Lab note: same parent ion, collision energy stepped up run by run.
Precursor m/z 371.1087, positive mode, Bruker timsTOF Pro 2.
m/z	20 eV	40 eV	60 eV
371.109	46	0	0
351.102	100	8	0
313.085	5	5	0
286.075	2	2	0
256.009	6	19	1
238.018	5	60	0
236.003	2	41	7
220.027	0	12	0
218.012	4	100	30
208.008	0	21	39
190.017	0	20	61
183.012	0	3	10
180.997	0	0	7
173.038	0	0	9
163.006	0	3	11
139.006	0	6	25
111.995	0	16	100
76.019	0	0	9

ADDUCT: [M+H]+
FRAGMENTS: 351.102 C16H17ClFN4O2+, 256.009 C10H5ClF2N3O+, 238.018 C10H6ClFN3O+, 236.003 C10H4ClFN3O+, 220.027 C10H7ClN3O+, 218.012 C10H5ClN3O+, 190.017 C9H5ClN3+, 163.006 C8H4ClN2+
FORMULA: C16H17ClF2N4O2
SMILES: n1cc(C(=O)N2CC(O)C(CC)C2)c(C(F)F)n1-c1ncccc1Cl
